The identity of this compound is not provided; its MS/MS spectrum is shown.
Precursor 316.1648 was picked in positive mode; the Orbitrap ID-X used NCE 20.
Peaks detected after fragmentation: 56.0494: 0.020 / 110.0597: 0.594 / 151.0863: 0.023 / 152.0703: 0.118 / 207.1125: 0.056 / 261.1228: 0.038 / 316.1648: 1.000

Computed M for [M+H]+: 316.1648 - 1.0073 = 315.1575
Q: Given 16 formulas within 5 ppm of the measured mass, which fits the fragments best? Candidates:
C12H22ClN7O +0.3 ppm, 82%
C11H22N7O2P +0.8 ppm, 96%
C17H21N3O3 -2.4 ppm, 100%
C10H18FN9O2 +2.5 ppm, 96%
Formula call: C17H21N3O3 | -2.4 ppm | RDBE 9
Peak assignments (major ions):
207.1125 C11H15N2O2+, loss of C6H7NO
152.0703 C8H10NO2+, loss of C9H12N2O
110.0597 C6H8NO+, loss of C11H14N2O2
Pieces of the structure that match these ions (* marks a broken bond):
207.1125 *C1CN(C(=O)CCc2c(C)noc2C)C1
152.0703 *C(=O)CCc1c(C)noc1C
110.0597 *Cc1c(C)noc1C
Everything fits 3-(3,5-dimethyl-1,2-oxazol-4-yl)-1-{3-[(2-methylpyridin-4-yl)oxy]azetidin-1-yl}propan-1-one, C17H21N3O3, SMILES Cc1cc(OC2CN(C(=O)CCc3c(C)noc3C)C2)ccn1.
